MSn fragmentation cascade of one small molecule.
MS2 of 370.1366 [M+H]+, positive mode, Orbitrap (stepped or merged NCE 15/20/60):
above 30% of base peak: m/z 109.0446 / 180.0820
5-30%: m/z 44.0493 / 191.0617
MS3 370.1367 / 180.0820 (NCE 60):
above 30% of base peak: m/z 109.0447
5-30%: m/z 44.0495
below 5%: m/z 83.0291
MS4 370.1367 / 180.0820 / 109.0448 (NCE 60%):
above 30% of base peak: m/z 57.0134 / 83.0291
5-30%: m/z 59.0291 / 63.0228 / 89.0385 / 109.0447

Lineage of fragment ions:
C20H18F2N3O2+, minus C10H7FN2O gives C10H11FNO+, minus C3H5NO gives C7H6F+
1. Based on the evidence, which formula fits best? C20H17F2N3O2
2. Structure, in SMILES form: O=C(Cc1ccc(F)cc1)NCCOc1ccc(-c2ccc(F)cc2)nn1
